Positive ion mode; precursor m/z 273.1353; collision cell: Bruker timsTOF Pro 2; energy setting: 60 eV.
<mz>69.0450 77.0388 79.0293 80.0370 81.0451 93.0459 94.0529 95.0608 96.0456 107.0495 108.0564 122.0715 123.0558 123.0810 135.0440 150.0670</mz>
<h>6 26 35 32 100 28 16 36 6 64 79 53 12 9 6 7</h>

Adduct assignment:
[M+H]+
Exact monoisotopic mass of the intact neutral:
272.1273
Write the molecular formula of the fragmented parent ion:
C14H17N4O2+
Major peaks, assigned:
122.0715 C6H8N3+; 108.0564 C5H6N3+; 107.0495 C7H7O+; 93.0459 C5H5N2+; 81.0451 C4H5N2+; 80.0370 C4H4N2+; 79.0293 C4H3N2+; 77.0388 C6H5+
Peak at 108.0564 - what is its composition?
C5H6N3+
Which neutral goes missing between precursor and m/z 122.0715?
C8H9NO2
Which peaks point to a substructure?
77.0388 = phenyl
Which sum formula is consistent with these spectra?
C14H16N4O2
What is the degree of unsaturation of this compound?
9
Functional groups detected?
amide; phenol; aniline nitrogen; benzene ring
Propose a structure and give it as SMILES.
CN(CC(=O)NCc1cccc(O)c1)c1cnccn1
Compound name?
N-[(3-hydroxyphenyl)methyl]-2-[methyl(pyrazin-2-yl)amino]acetamide
